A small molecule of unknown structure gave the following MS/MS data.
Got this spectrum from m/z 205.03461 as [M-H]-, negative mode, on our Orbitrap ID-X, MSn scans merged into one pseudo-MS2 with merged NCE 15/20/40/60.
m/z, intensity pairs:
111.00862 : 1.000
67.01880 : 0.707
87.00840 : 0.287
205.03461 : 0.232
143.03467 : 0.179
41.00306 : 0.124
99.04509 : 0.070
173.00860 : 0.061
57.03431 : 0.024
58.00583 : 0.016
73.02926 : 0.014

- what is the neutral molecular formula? C7H10O7
- Name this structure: 3-Hydroxy-3-(methoxycarbonyl)pentanedioic acid
- SMILES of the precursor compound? COC(=O)C(O)(CC(=O)O)CC(=O)O
